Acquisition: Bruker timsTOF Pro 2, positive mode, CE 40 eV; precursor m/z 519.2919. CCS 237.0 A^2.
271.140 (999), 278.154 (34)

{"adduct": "[2M+Na]+", "formula": "C14H20N2O2", "rdbe": "6"}
